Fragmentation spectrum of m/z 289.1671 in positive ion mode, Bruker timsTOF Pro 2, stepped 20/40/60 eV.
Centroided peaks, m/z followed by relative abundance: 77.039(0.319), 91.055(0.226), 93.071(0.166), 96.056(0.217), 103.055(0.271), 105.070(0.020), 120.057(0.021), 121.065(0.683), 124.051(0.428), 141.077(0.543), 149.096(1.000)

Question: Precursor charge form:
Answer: [M+H]+
Question: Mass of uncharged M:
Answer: 288.1586
Question: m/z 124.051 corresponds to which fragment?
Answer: C5H6N3O+
Question: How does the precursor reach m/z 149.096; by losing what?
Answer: C5H8N4O
Question: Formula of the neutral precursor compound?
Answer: C15H20N4O2
Question: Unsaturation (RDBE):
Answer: 8
Question: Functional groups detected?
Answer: amide, benzene ring
Question: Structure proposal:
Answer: CCOc1cccc(C(C)NC(=O)Cc2nc(C)n[nH]2)c1
